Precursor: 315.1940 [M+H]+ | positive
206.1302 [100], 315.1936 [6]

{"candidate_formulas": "C16H22N6O (+3.9 ppm), C12H27FN2O6 (+4.5 ppm), C15H29F3OS (-7.6 ppm); 21 CHNOPSFCl formulas within 10 ppm", "formula": "C16H22N6O", "fragments": "206.1302 C11H16N3O+", "groups": "amide; pyrrolidine; pyrazole", "smiles": "Cn1nccc1CC(=O)N1CCCC1Cn1cc(C2CC2)nn1", "instrument": "Bruker timsTOF Pro 2", "collision_energy": "20 eV", "ccs": "165.6"}
